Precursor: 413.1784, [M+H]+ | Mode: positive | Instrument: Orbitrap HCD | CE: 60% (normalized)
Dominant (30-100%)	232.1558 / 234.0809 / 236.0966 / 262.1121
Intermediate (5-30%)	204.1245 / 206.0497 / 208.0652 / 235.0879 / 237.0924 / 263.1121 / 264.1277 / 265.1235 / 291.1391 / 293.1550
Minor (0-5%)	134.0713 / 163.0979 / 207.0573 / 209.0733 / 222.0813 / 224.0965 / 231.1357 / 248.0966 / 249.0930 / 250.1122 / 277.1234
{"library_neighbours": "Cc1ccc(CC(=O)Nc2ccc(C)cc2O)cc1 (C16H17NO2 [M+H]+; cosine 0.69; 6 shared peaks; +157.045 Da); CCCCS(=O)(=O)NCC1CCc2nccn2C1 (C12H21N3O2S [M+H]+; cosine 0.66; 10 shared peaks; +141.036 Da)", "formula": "C17H28N6O2S2", "smiles": "CCCCS(=O)(=O)N1CCc2c(c(-c3nnc(SCC)n3CC)nn2C)C1"}
